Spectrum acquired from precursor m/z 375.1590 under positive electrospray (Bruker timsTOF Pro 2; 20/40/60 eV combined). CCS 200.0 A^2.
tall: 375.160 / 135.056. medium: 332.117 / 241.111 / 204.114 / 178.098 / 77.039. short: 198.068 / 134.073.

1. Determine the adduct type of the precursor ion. [M+H]+
2. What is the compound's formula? C19H23ClN4O2
3. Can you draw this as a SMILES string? c1(C2CC2)cc(C(=O)N2CCN(CCOc3ccc(Cl)cc3)CC2)n[nH]1
